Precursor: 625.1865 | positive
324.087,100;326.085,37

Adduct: [2M+Na]+
Neutral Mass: 301.0982
Formula: C16H16ClN3O
Fragments: 324.087 C16H16ClN3NaO+
Instrument: Bruker timsTOF Pro 2
Collision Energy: 20 eV
Ccs: 255.5
